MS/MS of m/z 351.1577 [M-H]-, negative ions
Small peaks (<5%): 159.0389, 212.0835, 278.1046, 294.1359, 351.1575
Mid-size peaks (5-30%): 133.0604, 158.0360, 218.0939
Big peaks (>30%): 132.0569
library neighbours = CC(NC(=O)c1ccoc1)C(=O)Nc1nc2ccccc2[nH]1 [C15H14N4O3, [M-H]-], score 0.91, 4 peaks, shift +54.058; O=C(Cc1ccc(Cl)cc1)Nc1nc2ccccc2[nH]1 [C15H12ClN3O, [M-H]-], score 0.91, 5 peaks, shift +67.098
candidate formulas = C15H29O7P (-0.3 ppm), C18H20N6O2 (+0.6 ppm), C18H28N2OS2 (+1.9 ppm), C14H28N2O6S (-5.2 ppm), C11H25FN8S2 (+6.3 ppm); 59 CHNOPSFCl formulas within 10 ppm
formula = C18H20N6O2
fragments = 218.0939 C11H12N3O2-; 158.0360 C8H4N3O-; 132.0569 C7H6N3-
rdbe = 12
smiles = CN1C(=O)CCC(C(=O)Nc2nc3ccccc3[nH]2)C1c1ccnn1C
instrument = Bruker timsTOF Pro 2
collision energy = 40 eV
ccs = 187.4
